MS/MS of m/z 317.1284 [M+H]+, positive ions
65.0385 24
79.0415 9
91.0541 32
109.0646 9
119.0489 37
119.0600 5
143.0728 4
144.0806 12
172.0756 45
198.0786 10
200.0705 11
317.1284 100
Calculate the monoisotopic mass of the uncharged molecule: 316.1212
Formula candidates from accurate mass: C20H16N2O2 (-0.2 ppm), C10H22F2N4OS2 (+2.6 ppm), C10H22FN2O6P (+3.7 ppm), C13H13FN8O (+4.7 ppm); 27 CHNOPSFCl formulas within 5 ppm
Which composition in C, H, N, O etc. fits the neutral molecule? C20H16N2O2
Putative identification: N-(4-isonicotinoylphenyl)-3-methylbenzamide
Which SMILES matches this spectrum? Cc1cccc(C(=O)Nc2ccc(C(=O)c3ccncc3)cc2)c1
Instrument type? Orbitrap ID-X, MSn scans merged into one pseudo-MS2
CE: merged NCE 20/40/60
